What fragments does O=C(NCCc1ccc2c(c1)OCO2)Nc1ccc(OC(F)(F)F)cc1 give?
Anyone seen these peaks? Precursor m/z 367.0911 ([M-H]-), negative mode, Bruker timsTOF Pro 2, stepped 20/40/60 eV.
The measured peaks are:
30-100% at m/z 176.033 [C7H5F3NO-] / 84.991 [CF3O-].
5-30% at m/z 367.092 [C17H14F3N2O4-] / 110.041.
0-5% at m/z 107.037 [C6H5NO-].
CCS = 187.1
